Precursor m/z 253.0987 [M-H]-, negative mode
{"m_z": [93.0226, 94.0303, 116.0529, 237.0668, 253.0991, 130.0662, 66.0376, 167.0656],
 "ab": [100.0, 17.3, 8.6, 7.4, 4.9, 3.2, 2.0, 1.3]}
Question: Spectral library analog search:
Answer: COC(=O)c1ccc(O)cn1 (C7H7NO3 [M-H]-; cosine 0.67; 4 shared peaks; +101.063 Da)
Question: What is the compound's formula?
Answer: C15H14N2O2
Question: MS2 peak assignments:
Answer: 237.0668 C14H9N2O2-; 130.0662 C9H8N-; 116.0529 C8H6N-; 94.0303 C5H4NO-; 93.0226 C5H3NO-
Question: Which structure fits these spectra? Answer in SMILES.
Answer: CC1CN(C(=O)c2cc[nH]c(=O)c2)c2ccccc21
Question: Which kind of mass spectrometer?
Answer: Bruker timsTOF Pro 2
Question: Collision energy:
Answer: 40 eV
Question: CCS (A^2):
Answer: 165.2
